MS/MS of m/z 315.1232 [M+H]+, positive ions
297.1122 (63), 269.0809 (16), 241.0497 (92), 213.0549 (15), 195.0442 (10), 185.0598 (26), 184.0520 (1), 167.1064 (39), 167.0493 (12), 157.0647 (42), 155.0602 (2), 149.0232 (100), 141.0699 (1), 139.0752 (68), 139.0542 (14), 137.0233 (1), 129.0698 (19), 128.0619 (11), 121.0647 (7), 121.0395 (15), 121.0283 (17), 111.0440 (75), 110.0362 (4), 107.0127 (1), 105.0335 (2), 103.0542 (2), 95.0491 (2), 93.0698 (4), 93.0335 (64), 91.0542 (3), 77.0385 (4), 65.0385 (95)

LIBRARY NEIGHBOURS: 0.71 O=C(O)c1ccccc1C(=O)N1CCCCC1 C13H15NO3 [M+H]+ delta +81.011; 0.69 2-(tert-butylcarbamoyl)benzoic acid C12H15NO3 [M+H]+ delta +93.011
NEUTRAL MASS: 314.1154
FORMULA: C18H18O5
GROUPS: carboxylic acid, ketone, benzene ring
SMILES: CCOc1ccc(C(=O)c2ccccc2C(=O)O)cc1OCC
INSTRUMENT: Orbitrap ID-X, MSn scans merged into one pseudo-MS2
COLLISION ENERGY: NCE 15/20/40/60 merged
